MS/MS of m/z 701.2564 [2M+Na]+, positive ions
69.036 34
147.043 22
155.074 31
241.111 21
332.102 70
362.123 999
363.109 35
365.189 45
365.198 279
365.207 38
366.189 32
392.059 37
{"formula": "C17H17N5O3", "precursor_ion": "C34H34N10NaO6+", "groups": "amide, pyridine", "smiles": "CC(C)C(NC(=O)c1ncccc1O)c1nc(-c2cccnc2)no1", "instrument": "Bruker timsTOF Pro 2", "collision_energy": "20/40/60 eV combined", "ccs": "250.9"}
